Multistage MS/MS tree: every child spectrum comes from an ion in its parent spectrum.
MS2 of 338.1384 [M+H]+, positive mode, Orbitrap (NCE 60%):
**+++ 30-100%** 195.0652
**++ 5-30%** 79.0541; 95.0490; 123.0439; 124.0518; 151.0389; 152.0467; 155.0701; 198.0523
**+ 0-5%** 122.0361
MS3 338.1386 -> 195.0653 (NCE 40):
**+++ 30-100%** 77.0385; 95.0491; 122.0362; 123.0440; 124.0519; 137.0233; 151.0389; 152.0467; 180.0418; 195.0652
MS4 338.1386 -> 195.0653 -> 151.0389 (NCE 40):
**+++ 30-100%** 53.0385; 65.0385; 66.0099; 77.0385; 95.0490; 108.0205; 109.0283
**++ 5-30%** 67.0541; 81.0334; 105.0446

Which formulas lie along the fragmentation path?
C20H20NO4+ -(C10H9N)-> C10H11O4+ -(C2H4O)-> C8H7O3+
- Formula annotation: C20H19NO4
- SMILES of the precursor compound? COc1cc(OC)c(C(=O)Nc2cccc3ccccc23)cc1OC
